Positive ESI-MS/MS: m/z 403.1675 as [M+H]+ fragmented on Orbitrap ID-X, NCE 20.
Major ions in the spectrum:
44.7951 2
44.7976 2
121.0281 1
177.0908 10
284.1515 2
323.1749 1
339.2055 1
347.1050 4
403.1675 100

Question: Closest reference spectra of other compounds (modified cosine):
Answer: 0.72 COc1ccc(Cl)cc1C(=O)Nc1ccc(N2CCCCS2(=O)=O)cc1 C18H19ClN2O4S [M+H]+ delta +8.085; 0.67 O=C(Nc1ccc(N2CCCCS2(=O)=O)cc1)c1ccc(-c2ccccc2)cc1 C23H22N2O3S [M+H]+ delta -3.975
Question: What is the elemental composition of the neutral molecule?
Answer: C21H26N2O4S
Question: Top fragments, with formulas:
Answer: 347.1050 C17H19N2O4S+, 177.0908 C11H13O2+
Question: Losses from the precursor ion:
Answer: C4H8 (butene) to 347.1050
Question: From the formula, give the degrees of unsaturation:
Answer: 10
Question: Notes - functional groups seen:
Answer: amide, aniline nitrogen, sulfonamide, benzene ring
Question: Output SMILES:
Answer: CCCCOc1ccc(C(=O)Nc2ccc(N3CCCCS3(=O)=O)cc2)cc1
